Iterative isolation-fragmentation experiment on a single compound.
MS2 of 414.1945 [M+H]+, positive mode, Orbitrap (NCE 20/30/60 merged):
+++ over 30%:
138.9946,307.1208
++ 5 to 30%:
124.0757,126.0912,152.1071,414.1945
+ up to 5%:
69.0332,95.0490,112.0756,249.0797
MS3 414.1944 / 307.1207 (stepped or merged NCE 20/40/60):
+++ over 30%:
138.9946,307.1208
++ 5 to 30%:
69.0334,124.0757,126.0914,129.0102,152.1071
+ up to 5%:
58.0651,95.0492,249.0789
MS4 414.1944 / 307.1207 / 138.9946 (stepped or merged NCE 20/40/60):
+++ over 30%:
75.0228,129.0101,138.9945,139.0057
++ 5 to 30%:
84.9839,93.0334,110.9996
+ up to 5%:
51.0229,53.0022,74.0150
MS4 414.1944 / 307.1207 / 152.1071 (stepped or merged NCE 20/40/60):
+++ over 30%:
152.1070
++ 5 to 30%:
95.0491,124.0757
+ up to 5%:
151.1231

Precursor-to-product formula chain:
C23H29ClN3O2+, minus C7H9N gives C16H20ClN2O2+, minus C9H16N2O gives C7H4ClO+
C23H29ClN3O2+, minus C7H9N gives C16H20ClN2O2+, minus C7H6ClNO gives C9H14NO+
- Write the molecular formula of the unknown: C23H28ClN3O2
- Any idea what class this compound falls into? Benzenoids > Benzene and substituted derivatives > Benzoyl derivatives
- SMILES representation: c1ccc(Cl)cc1C(=O)N1CCCC(C(=O)NCCCN(C)c2ccccc2)C1
